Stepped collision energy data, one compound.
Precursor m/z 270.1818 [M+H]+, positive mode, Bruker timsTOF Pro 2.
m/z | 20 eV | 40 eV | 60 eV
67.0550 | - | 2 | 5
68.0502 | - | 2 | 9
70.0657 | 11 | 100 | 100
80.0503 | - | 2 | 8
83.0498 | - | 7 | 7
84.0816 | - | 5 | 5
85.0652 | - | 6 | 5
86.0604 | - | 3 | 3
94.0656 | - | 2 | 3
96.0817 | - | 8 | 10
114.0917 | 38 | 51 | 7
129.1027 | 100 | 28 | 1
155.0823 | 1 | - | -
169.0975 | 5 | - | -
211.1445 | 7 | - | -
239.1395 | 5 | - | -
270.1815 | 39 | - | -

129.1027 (C6H13N2O+) dominates at low energy and 70.0657 (C4H8N+) at high energy.
FRAGMENTS	129.1027 C6H13N2O+; 114.0917 C6H12NO+; 70.0657 C4H8N+
FORMULA	C13H23N3O3
SMILES	CNC(=O)C1CCCN1C(=O)CNCC1CCCO1
